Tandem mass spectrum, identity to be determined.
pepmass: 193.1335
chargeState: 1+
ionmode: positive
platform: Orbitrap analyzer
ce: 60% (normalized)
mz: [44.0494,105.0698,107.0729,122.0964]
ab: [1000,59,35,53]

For [M+H]+ the neutral molecule weighs 193.1335 - 1.0073 = 192.1262.
At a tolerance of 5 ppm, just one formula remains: C11H16N2O, with -0.2 ppm error and an RDBE of 5.
Candidate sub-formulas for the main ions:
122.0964 C8H12N+, loss of C3H5NO
107.0729 C7H9N+, loss of C4H8NO
105.0698 C8H9+, loss of C3H8N2O
44.0494 C2H6N+, loss of C9H11NO
These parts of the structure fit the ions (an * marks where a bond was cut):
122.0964 *Nc1c(C)cccc1C
105.0698 *c1c(C)cccc1C
Chemical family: Xylenes
Structure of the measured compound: tocainide, C11H16N2O, N(C(=O)C(C)N)c1c(C)cccc1C.
